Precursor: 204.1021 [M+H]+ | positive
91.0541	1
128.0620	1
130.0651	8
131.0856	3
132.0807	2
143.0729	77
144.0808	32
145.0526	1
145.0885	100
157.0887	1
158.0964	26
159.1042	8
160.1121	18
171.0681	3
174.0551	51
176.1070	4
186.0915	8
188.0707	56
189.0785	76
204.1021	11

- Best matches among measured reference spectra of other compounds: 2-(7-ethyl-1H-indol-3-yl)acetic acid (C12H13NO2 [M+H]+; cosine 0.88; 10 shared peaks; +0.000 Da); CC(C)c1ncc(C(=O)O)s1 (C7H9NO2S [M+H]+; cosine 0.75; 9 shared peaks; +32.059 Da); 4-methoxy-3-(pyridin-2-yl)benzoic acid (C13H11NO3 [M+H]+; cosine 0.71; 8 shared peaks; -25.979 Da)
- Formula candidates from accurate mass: C12H13NO2 (+1.0 ppm), C5H13N7S (-2.4 ppm), C9H14FNO3 (-4.7 ppm)
- Write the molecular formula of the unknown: C12H13NO2
- Which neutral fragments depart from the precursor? CH3 (a methyl radical) to 189.0785; CO2 (carbon dioxide) to 160.1121; CH2O2 (formic acid (or H2O + CO)) to 158.0964
- Canonical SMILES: CC1=Nc2cccc(C(=O)O)c2C1(C)C
- Proper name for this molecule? 2,3,3-trimethyl-3H-indole-4-carboxylic acid
- Instrument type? Orbitrap ID-X
- Which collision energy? NCE 45
